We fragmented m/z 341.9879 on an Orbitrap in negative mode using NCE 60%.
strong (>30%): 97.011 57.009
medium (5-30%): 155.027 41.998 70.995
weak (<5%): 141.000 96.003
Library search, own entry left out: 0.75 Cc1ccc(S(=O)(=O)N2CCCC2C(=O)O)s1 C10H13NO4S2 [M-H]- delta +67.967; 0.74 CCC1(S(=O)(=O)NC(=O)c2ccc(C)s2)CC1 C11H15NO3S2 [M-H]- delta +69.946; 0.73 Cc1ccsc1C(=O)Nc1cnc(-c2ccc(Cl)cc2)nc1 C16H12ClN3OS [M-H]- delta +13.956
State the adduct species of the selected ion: [M-H]-
Molecular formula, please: C13H11Cl2N3O2S
Structure, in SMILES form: Cc1ccsc1C(=O)NNC(=O)Nc1ccc(Cl)c(Cl)c1
What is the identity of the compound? N-(3,4-dichlorophenyl)-2-[(3-methylthien-2-yl)carbonyl]hydrazinecarboxamide
